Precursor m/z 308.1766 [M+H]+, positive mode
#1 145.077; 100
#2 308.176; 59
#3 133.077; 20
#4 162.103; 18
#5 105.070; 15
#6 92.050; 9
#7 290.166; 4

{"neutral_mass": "307.1685", "formula": "C19H21N3O", "fragments": "162.103 C9H12N3+, 145.077 C9H9N2+, 133.077 C8H9N2+", "smiles": "CC(CC(=O)NCCc1nc2ccccc2[nH]1)c1ccccc1", "name": "N-[2-(1H-1,3-benzodiazol-2-yl)ethyl]-3-phenylbutanamide", "instrument": "Bruker timsTOF Pro 2", "collision_energy": "stepped 20/40/60 eV", "ccs": "170.2"}
